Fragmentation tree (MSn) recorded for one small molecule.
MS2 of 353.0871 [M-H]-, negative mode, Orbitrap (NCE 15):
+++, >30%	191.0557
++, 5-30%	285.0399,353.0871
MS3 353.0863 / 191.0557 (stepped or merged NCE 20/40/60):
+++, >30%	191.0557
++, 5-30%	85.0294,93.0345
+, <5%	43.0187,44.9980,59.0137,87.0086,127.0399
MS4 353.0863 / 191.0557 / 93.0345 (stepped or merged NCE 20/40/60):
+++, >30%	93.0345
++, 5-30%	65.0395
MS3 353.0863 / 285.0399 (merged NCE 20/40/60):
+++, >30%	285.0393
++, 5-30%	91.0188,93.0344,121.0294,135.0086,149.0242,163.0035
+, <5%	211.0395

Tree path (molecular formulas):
C16H17O9-, minus C9H6O3 gives C7H11O6-, minus CH6O5 gives C6H5O-
C16H17O9-, minus CH8O3 gives C15H9O6-
1. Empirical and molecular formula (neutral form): C16H18O9
2. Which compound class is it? Alcohols and polyols
3. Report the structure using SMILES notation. O=C(C=Cc1ccc(O)c(O)c1)OC1(C(=O)O)CC(O)C(O)C(O)C1
4. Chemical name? 1-Caffeoylquinic acid
